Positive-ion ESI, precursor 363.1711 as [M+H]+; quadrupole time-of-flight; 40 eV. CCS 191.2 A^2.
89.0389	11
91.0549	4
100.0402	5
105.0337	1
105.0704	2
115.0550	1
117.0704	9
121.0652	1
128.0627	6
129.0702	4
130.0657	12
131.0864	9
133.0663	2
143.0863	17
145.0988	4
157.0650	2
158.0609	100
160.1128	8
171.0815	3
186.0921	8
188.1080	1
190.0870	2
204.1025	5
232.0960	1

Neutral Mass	362.1630
Formula	C22H22N2O3
Fragments	186.0921 C12H12NO+; 160.1128 C11H14N+; 158.0609 C10H8NO+; 143.0863 C11H11+; 131.0864 C10H11+; 130.0657 C9H8N+; 117.0704 C9H9+; 89.0389 C7H5+
Groups	carboxylic acid; amide; benzene ring; indole; piperidine
Smiles	c1(C(=O)N2CCC(C(=O)O)(c3ccccc3)CC2)cc2ccccc2n1C
